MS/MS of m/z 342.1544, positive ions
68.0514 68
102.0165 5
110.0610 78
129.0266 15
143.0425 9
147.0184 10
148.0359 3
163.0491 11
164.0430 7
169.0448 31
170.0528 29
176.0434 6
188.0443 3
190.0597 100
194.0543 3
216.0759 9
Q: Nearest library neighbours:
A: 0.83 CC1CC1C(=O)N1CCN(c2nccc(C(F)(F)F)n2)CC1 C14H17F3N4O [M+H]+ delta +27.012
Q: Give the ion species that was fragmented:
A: [M+H]+
Q: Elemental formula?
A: C15H18F3N5O
Q: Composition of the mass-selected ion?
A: C15H19F3N5O+
Q: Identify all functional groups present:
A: tertiary amine; piperazine; pyrimidine; trifluoromethyl
Q: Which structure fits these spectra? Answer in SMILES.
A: Cc1noc(C)c1CN1CCN(c2nccc(C(F)(F)F)n2)CC1
Q: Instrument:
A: Bruker timsTOF Pro 2
Q: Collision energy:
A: 60 eV
Q: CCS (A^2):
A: 181.6
